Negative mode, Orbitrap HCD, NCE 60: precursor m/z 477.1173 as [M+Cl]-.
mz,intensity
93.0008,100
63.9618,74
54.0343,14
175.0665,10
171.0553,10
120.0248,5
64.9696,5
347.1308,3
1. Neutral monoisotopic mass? 442.1475
2. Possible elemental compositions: C18H26ClF3N2O5 (-0.8 ppm), C16H22F4N4O6 (+0.8 ppm), C22H23FN4O3S (+0.9 ppm), C19H24F2N4O4S (-1.7 ppm), C11H26ClF3N8O3S (-2.3 ppm); 133 CHNOPSFCl formulas within 5 ppm
3. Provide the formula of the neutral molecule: C22H23FN4O3S
4. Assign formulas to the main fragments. 64.9696 HO2S-; 63.9618 O2S-; 54.0343 C3H4N-
5. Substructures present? amide, aniline nitrogen, sulfonamide, benzene ring, pyrazole, aryl fluoride
6. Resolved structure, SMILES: CCS(=O)(=O)N1CCCc2cc(NC(=O)c3cc(-c4ccc(F)cc4)nn3C)ccc21
